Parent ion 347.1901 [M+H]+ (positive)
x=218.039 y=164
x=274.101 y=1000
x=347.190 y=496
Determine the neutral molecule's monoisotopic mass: 346.1827. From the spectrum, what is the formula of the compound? C18H26N4OS. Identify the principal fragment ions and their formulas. 274.101 C14H16N3OS+; 218.039 C10H8N3OS+. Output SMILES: CCCCNc1nc(SCC(=O)NC(C)CC)nc2ccccc12. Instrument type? Orbitrap ID-X. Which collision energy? 20% (normalized).
